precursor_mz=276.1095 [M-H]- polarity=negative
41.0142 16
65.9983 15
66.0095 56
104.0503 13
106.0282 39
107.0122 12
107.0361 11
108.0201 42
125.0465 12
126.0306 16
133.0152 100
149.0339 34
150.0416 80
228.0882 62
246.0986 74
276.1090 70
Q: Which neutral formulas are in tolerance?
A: C9H19ClF3N3O (-0.4 ppm), C7H16ClN9O (+0.5 ppm), C12H23NO2S2 (-0.9 ppm), C11H19NO7 (+2.3 ppm), C12H15N5O3 (-2.6 ppm); 9 CHNOPSFCl formulas within 5 ppm
Q: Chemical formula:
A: C12H15N5O3
Q: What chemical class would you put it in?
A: Nucleosides, nucleotides, and analogues > Nucleoside and nucleotide analogues
Q: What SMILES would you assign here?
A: OC1CC(n2cnc3c(=O)nc(N)[nH]c32)C(=C)C1CO
Q: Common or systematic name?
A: Entecavir
Q: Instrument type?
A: Orbitrap ID-X, MSn scans merged into one pseudo-MS2
Q: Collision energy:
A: NCE 20/30/40/60 merged
